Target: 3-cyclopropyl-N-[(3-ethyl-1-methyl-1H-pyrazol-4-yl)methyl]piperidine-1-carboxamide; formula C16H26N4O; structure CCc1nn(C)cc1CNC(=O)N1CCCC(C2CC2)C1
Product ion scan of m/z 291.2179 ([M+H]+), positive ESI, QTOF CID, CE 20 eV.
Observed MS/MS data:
291.219 (100, C16H27N4O+), 181.133 (2, C10H17N2O+), 166.098 (50, C8H12N3O+), 152.107 (13, C9H14NO+), 126.128 (6, C8H16N+), 123.092 (18, C7H11N2+), 111.092 (84, C6H11N2+), 110.097 (3, C7H12N+)
